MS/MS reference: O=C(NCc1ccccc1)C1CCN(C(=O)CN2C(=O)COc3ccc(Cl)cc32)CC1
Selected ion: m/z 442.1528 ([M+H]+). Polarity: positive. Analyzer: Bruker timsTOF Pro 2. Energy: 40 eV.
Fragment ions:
abundant (30-100%) | 112.0763 [C6H10NO+], 196.0162 [C9H7ClNO2+], 168.0217 [C8H7ClNO+], 219.1495 [C13H19N2O+]
less abundant (5-30%) | 91.0547 [C7H7+], 84.0811 [C5H10N+]
